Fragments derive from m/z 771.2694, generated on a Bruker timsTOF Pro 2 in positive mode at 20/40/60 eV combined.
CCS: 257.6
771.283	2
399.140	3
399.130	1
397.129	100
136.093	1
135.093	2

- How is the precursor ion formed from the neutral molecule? [2M+Na]+
- Elemental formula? C18H22N4O3S
- Parent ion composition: C36H44N8NaO6S2+
- Molecular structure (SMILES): COc1ccc(CN(Cc2cn3c(n2)CCCC3)S(C)(=O)=O)cc1C#N
